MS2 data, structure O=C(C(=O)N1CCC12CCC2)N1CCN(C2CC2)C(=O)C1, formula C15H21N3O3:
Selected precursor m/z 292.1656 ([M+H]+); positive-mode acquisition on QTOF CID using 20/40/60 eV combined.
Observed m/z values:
  79.055 : 0.35
  81.071 : 0.44
  111.092 : 0.16
  115.051 : 0.19
  139.087 : 0.69
  184.109 : 1.00
  212.104 : 0.76
  292.167 : 0.21
